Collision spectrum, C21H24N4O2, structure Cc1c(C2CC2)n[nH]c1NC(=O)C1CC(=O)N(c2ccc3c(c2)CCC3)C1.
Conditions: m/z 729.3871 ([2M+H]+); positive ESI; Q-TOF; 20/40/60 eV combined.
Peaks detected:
M/Z;Int.;Annotation
146.097;10;C10H12N+
192.113;8;C10H14N3O+
220.108;61;C11H14N3O2+
365.198;100;C21H25N4O2+
CCS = 276.6
